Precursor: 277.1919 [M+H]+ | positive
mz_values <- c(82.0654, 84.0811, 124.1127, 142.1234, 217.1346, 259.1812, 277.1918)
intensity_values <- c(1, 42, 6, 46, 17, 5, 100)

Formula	C16H24N2O2
Precursor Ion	C16H25N2O2+
Fragments	259.1812 C16H23N2O+, 217.1346 C13H17N2O+, 142.1234 C8H16NO+, 124.1127 C8H14N+, 84.0811 C5H10N+
Smiles	Cc1ccccc1NC(=O)CN1CCCC1CC(C)O
Instrument	Bruker timsTOF Pro 2
Collision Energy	20 eV
Ccs	166.1
